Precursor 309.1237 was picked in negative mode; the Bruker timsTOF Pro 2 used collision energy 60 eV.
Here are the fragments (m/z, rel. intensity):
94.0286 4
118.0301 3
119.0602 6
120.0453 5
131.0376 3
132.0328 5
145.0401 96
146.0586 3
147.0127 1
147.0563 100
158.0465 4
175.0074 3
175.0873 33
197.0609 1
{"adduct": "[M-H]-", "formula": "C18H18N2O3", "smiles": "O=C(O)c1ccc(CN2CCN3CCOc4cccc2c43)cc1"}
